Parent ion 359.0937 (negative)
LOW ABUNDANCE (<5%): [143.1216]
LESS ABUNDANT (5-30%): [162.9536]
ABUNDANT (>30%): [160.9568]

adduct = [M-H]-
formula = C16H22Cl2N2O3
smiles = CC(Oc1ccc(Cl)cc1Cl)C(=O)N(C)CC(=O)NC(C)(C)C
instrument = Bruker timsTOF Pro 2
collision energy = 20 eV
ccs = 185.4
